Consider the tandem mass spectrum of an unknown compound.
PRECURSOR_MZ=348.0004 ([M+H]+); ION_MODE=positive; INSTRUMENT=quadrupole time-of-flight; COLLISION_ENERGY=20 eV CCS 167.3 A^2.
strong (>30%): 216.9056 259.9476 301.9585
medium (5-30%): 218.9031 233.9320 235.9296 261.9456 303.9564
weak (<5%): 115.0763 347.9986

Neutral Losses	C2H6O (ethanol) to 301.9585
Formula	C13H15BrClNO3
Rdbe	6
Smiles	CCOC(=O)CC(C)NC(=O)c1cccc(Br)c1Cl
